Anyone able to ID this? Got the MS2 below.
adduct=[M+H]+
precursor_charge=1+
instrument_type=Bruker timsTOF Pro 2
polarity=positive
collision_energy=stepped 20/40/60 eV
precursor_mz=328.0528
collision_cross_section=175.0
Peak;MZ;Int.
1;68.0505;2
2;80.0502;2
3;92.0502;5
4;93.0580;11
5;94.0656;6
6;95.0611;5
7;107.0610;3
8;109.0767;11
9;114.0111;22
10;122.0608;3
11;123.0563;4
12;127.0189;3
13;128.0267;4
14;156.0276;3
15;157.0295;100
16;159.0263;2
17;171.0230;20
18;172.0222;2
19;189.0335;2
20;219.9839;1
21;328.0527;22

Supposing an [M+H]+ ion, M works out to 328.0528 - 1.0073 = 327.0455 Da.
Formula: C13H14ClN3O3S, +3.3 ppm, RDBE 8 (one of 92 candidates at 10 ppm).
Sub-formulas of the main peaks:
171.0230 C6H7N2O2S+, loss of C7H8ClNO
114.0111 C5H5ClN+, loss of C8H10N2O3S
109.0767 C6H9N2+, loss of C7H6ClNO3S
95.0611 C5H7N2+, loss of C8H8ClNO3S
94.0656 C6H8N+, loss of C7H7ClN2O3S
93.0580 C6H7N+, loss of C7H8ClN2O3S
92.0502 C6H6N+, loss of C7H9ClN2O3S
Substructure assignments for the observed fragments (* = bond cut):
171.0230 *S(=O)(=O)c1cnc2n1CCC2
109.0767 *c1cnc2n1CCC2
Confirmed: COc1cc(NS(=O)(=O)c2cnc3n2CCC3)ccc1Cl (C13H14ClN3O3S).
